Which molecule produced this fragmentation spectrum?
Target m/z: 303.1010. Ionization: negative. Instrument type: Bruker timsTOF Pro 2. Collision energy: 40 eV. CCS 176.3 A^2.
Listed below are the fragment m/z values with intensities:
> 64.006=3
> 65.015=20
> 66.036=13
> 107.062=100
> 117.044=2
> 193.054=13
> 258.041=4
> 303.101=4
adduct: [M-H]-
formula: C15H17ClN4O
smiles: CN(C)c1c(Cl)cccc1NC(=O)c1cc(C2CC2)[nH]n1
name: N-[3-chloro-2-(dimethylamino)phenyl]-5-cyclopropyl-1H-pyrazole-3-carboxamide
